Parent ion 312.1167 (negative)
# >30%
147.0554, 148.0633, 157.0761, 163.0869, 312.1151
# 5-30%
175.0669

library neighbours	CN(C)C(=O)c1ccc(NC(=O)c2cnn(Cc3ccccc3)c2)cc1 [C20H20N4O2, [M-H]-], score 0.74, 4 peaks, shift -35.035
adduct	[M-H]-
candidate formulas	C16H21ClFNO2 (-1.6 ppm), C18H20NO2P (+2.6 ppm), C17H19N3OS (-2.9 ppm), C11H18F3N3O4 (-3.1 ppm), C11H24ClN3O3S (+4.1 ppm); 19 CHNOPSFCl formulas within 5 ppm
formula	C17H19N3OS
smiles	c1ccc(C)cc1NC(=S)NN=C(C)c1ccc(OC)cc1
name	(2E)-2-[1-(4-methoxyphenyl)ethylidene]-N-(3-methylphenyl)hydrazinecarbothioamide
instrument	Orbitrap ID-X
collision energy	stepped or merged NCE 20/30/60
